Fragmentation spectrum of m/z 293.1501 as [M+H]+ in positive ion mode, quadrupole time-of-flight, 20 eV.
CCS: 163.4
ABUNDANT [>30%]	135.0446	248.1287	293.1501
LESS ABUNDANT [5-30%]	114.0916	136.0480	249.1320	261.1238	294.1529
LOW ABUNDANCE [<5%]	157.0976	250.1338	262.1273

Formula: C15H20N2O4
Precursor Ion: C15H21N2O4+
Fragments: 261.1238 C14H17N2O3+, 248.1287 C14H18NO3+, 157.0976 C7H13N2O2+, 135.0446 C8H7O2+, 114.0916 C6H12NO+
Neutral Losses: CH4O (methanol) to 261.1238, CH3NO (formamide (or NH3 + CO)) to 248.1287
Smiles: c1(CN2CCCC2(COC)C(N)=O)cccc2c1OCO2
